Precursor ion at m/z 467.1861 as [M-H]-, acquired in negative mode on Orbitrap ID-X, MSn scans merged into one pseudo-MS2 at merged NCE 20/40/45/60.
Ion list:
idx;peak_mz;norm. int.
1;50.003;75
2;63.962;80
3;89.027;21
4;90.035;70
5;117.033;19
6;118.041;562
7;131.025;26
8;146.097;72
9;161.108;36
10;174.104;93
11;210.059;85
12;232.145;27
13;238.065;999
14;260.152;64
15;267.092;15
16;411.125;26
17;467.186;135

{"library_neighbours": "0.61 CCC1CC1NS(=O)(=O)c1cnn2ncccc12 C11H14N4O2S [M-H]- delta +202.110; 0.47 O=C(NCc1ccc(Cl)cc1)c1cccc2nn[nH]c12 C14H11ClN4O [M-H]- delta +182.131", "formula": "C23H28N6O3S", "fragments": "238.065 C10H12N3O2S-; 174.104 C10H12N3-; 161.108 C10H13N2-; 146.097 C10H12N-; 118.041 C6H4N3-; 63.962 O2S-; 50.003 C3N-", "groups": "amide, sulfonamide, benzene ring, indole", "smiles": "CCC(C)n1nnc2cc(S(=O)(=O)N(C)CC(=O)NCCc3c[nH]c4ccccc34)ccc21"}
